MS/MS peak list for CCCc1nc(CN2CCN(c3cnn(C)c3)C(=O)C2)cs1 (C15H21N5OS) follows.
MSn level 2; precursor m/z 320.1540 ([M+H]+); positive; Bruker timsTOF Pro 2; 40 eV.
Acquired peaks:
249.118 97
180.102 88 C8H12N4O+
165.114 54 C8H13N4+
152.106 68
140.053 999 C7H10NS+
138.103 72 C7H12N3+
125.030 57 C6H7NS+
70.996 120
CCS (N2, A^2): 177.8
